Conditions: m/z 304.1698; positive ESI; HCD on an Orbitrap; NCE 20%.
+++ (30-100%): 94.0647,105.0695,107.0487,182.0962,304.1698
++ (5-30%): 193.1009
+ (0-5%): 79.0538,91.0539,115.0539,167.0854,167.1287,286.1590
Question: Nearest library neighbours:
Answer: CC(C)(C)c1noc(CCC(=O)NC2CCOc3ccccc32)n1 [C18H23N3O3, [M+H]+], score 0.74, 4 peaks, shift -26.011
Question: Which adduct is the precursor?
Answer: [M+H]+
Question: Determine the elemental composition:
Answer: C21H21NO
Question: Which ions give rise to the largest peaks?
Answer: 193.1009 C15H13+; 182.0962 C13H12N+; 107.0487 C7H7O+; 105.0695 C8H9+; 94.0647 C6H8N+; 79.0538 C6H7+
Question: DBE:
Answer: 12
Question: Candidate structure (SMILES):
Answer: OC(CC(Nc1ccccc1)c1ccccc1)c1ccccc1
Question: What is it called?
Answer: 3-Anilino-1,3-diphenyl-1-propanol
